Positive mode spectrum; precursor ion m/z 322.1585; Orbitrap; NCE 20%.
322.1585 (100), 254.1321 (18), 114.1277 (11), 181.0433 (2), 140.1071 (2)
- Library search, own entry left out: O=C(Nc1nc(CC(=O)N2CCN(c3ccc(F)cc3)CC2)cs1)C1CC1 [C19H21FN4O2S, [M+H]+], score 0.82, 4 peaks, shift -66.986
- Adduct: [M+H]+
- Candidate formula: C16H23N3O2S
- Which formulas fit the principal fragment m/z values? 254.1321 C12H20N3OS+, 114.1277 C7H16N+
- Output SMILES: CCC1CCCCN1C(=O)Cc1csc(NC(=O)C2CC2)n1
